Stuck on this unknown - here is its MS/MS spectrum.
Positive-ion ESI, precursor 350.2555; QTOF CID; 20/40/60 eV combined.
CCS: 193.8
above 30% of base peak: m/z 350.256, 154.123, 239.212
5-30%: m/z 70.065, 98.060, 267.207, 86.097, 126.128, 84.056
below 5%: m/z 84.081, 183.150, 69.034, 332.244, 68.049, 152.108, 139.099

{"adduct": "[M+H]+", "formula": "C18H31N5O2", "smiles": "CC(C)CC(NC(=O)C1CCN(CC(C)C)C1)C(=O)Nc1cc[nH]n1", "name": "4-methyl-2-{[1-(2-methylpropyl)pyrrolidin-3-yl]formamido}-N-(1H-pyrazol-3-yl)pentanamide"}
